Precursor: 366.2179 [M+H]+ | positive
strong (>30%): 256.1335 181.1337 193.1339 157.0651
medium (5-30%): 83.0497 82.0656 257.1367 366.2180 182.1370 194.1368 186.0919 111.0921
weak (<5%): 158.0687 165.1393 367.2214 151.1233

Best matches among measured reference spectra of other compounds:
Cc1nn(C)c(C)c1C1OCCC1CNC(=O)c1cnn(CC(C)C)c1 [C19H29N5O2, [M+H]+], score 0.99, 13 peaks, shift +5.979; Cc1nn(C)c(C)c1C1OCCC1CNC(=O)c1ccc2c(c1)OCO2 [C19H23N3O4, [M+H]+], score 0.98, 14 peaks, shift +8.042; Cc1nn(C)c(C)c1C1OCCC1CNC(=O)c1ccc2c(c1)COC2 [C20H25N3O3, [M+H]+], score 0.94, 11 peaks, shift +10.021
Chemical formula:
C22H27N3O2
Formula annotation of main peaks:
256.1335 C16H18NO2+; 193.1339 C11H17N2O+; 181.1337 C10H17N2O+
Structure, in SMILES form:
Cc1nn(C)c(C)c1C1OCCC1CNC(=O)c1ccc2c(c1)CCC=C2
Instrument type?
Bruker timsTOF Pro 2
Which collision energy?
20 eV
CCS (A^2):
188.6
